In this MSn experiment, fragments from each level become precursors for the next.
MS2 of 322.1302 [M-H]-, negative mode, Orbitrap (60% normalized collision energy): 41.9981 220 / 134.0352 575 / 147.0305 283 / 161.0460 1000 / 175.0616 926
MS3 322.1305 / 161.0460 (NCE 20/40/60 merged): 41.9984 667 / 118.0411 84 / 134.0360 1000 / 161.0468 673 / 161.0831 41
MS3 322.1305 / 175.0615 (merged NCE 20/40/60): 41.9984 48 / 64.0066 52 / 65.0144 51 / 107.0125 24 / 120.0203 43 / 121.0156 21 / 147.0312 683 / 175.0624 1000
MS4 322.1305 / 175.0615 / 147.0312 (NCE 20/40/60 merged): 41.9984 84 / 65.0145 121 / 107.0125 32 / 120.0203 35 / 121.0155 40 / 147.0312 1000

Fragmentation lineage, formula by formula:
C17H16N5O2-, minus C10H11NO gives C7H5N4O-
C17H16N5O2-, minus C9H9NO gives C8H7N4O-, minus C2H4 gives C6H3N4O-
{"formula": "C17H17N5O2", "smiles": "O=C(Cn1cnc2nc3n(c2c1=O)CCC3)NCc1ccccc1", "name": "N-benzyl-2-(4-oxo-4,6,7,8-tetrahydro-3H-pyrrolo[2,1-f]purin-3-yl)acetamide"}
